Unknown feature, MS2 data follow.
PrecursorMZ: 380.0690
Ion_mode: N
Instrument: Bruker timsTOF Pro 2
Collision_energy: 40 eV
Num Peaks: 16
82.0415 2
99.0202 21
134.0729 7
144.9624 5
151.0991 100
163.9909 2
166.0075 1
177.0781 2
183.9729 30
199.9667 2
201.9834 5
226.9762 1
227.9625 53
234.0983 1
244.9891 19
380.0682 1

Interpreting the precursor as [M-H]- gives M = 380.0690 + 1.0073, i.e. 381.0763 Da.
10 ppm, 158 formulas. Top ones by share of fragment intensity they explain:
C10H14F2N7O5P +0.2 ppm, 100%
C11H14ClF2N7O4 -0.3 ppm, 100%
C13H20ClN3O6S +0.4 ppm, 100%
C16H17Cl2N5O2 +0.9 ppm, 100%
Tied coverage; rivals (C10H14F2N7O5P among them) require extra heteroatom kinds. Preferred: C16H17Cl2N5O2, +0.9 ppm, RDBE 10.
Fragment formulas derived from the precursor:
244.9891 C9H7Cl2N2O2-, loss of C7H9N3
227.9625 C9H4Cl2NO2-, loss of C7H12N4
183.9729 C8H4Cl2N-, loss of C8H12N4O2
151.0991 C7H11N4-, loss of C9H5Cl2NO2
99.0202 C3H3N2O2-, loss of C13H13Cl2N3
Everything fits 3,4-dichloro-N-{2-oxo-2-[2-(1H-1,2,4-triazol-3-yl)piperidin-1-yl]ethyl}benzamide, C16H17Cl2N5O2, SMILES O=C(NCC(=O)N1CCCCC1c1nc[nH]n1)c1ccc(Cl)c(Cl)c1.
